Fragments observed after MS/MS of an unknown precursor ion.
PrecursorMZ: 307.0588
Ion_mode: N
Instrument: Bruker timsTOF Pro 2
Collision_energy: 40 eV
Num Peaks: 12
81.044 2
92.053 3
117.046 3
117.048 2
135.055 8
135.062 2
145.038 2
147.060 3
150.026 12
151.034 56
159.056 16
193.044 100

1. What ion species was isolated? [M-H]-
2. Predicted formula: C14H16N2O2S2
3. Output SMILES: c1(NC(=O)CSCC=C)nc(-c2cc(C)oc2C)cs1
